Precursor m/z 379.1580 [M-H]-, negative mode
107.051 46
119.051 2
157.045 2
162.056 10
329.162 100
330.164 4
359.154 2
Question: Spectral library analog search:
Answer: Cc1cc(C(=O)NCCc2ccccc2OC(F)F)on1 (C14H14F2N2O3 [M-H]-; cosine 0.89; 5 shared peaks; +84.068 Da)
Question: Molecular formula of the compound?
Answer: C18H22F2N4O3
Question: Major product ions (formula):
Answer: 329.162 C17H21N4O3-; 162.056 C9H8NO2-; 107.051 C7H7O-
Question: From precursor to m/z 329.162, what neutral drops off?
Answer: CF2
Question: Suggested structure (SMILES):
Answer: Cc1noc(C2CCN(C(=O)NCCc3ccccc3OC(F)F)CC2)n1
Question: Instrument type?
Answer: Bruker timsTOF Pro 2
Question: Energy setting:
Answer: stepped 20/40/60 eV
Question: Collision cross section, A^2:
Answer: 186.0
